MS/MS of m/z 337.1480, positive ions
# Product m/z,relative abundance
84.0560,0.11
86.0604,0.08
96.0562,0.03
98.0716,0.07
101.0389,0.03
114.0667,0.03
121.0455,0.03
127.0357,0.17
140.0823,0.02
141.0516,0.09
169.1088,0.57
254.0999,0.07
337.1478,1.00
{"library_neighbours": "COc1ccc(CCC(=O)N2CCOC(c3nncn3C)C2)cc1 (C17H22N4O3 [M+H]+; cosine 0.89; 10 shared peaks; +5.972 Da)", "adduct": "[M+H]+", "candidate_formulas": "C16H18F2N4O2 (+2.8 ppm), C21H21ClN2 (+4.2 ppm), C19H17FN4O (+6.2 ppm), C19H25FS2 (+7.6 ppm); 53 CHNOPSFCl formulas within 10 ppm", "formula": "C16H18F2N4O2", "groups": "amide; benzene ring; morpholine; aryl fluoride", "smiles": "Cn1cnnc1C1CN(C(=O)CCc2ccc(F)cc2F)CCO1", "instrument": "Bruker timsTOF Pro 2", "collision_energy": "stepped 20/40/60 eV"}
